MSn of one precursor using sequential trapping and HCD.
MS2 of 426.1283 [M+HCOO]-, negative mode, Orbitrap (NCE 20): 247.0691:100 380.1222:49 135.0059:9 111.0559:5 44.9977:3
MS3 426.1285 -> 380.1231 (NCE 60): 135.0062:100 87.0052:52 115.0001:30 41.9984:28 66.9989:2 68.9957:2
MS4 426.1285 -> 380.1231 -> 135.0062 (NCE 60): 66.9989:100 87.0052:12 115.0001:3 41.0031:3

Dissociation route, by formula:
C19H19F3N3O5- -(CH2O2)-> C18H17F3N3O3- -(C13H15N3O2)-> C5H2F3O-
Q: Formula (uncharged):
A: C18H18F3N3O3
Q: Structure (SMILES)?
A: Cc1ccc(NC(=O)N2CCN(C(=O)c3ccoc3C(F)(F)F)CC2)cc1
